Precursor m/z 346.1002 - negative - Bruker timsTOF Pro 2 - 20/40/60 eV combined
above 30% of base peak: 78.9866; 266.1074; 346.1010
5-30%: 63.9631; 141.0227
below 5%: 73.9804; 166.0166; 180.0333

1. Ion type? [M-H]-
2. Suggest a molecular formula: C14H22ClN3O3S
3. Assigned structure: CCC(CC)(CNC(=O)c1[nH]nc(C2CC2)c1Cl)S(C)(=O)=O
